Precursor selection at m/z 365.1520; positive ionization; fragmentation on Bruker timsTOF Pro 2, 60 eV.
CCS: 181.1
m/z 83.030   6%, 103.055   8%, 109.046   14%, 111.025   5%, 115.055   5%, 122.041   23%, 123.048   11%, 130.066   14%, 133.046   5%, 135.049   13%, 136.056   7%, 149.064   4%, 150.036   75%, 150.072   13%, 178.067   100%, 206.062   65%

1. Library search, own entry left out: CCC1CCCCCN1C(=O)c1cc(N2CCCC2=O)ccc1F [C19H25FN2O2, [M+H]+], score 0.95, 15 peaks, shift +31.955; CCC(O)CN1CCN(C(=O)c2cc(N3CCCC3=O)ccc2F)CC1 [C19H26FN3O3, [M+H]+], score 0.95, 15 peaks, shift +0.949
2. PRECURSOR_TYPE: [M+H]+
3. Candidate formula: C18H21FN2O5
4. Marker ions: 109.046 = fluorobenzyl
5. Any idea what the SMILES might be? O=C(O)CN(C(=O)c1cc(N2CCCC2=O)ccc1F)C1CCOCC1
6. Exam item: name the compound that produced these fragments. 2-{1-[2-fluoro-5-(2-oxopyrrolidin-1-yl)phenyl]-N-(oxan-4-yl)formamido}acetic acid
